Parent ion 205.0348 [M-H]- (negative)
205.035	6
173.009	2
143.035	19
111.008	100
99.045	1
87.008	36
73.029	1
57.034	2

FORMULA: C7H10O7
FRAGMENTS: 143.035 C6H7O4-; 111.008 C5H3O3-; 87.008 C3H3O3-
CLASS: Carboxylic acids and derivatives / Tricarboxylic acids and derivatives
NP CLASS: Fatty acids > Fatty Acids and Conjugates
SMILES: COC(=O)CC(O)(CC(=O)O)C(=O)O
INSTRUMENT: Orbitrap ID-X
COLLISION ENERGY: 20% (normalized)
